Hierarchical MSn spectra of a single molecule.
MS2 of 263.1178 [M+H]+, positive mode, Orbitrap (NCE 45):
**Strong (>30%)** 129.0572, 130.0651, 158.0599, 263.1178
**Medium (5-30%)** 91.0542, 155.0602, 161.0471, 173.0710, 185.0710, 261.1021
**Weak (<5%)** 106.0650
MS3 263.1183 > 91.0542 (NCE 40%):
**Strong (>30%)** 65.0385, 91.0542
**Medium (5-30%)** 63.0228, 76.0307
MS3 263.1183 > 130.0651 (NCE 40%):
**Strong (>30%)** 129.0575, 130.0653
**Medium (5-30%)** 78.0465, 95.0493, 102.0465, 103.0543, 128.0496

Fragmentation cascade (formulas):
C17H15N2O+ -(C10H8N2O)-> C7H7+
C17H15N2O+ -(C8H7NO)-> C9H8N+
{"formula": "C17H14N2O", "name": "N-benzylquinoline-6-carboxamide", "smiles": "O=C(NCc1ccccc1)c1ccc2ncccc2c1"}
